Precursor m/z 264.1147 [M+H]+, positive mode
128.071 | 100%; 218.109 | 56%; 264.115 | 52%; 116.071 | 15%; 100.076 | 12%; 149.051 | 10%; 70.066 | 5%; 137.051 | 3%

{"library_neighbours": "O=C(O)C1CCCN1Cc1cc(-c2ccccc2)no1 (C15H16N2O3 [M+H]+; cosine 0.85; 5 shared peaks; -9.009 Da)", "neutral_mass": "263.1070", "candidate_formulas": "C14H18NO2P (-0.3 ppm), C13H14FN3O2 (+1.6 ppm), C16H13N3O (+5.9 ppm), C7H16F3N3O4 (-7.1 ppm); 15 CHNOPSFCl formulas within 10 ppm", "formula": "C13H14FN3O2", "diagnostic_ions": "70.066 = pyrrolinium (proline/pyrrolidine immonium)", "rdbe": "8", "groups": "carboxylic acid, tertiary amine, benzene ring, pyrrolidine, imidazole, aryl fluoride", "smiles": "O=C(O)C1CCCN1Cc1nc2c(F)cccc2[nH]1", "instrument": "Bruker timsTOF Pro 2", "collision_energy": "20 eV", "ccs": "156.3"}
